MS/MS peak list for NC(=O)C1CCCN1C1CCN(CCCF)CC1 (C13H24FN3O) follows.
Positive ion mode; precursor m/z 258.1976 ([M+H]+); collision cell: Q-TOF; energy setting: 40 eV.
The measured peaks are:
84.081 2 C5H10N+
90.072 6 C4H9FN+
98.097 8 C6H12N+
116.087 15 C6H11FN+
124.113 31 C8H14N+
142.103 3 C8H13FN+
144.119 100 C8H15FN+
